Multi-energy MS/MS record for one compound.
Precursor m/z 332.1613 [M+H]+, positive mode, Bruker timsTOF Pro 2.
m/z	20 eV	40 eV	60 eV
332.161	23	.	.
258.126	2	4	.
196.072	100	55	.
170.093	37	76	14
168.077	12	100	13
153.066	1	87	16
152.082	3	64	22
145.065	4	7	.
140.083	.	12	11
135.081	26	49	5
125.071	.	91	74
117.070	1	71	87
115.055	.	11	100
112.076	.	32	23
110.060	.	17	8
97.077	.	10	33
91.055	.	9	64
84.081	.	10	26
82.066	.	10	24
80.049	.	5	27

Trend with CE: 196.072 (C8H10N3O3+) dominant early, 115.055 (C9H7+) dominant late.
What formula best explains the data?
C17H21N3O4
Elucidated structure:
CC(O)(Cc1ccccc1)C(=O)N1CCC(c2n[nH]c(=O)o2)CC1
What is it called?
5-[1-(2-hydroxy-2-methyl-3-phenylpropanoyl)piperidin-4-yl]-2,3-dihydro-1,3,4-oxadiazol-2-one
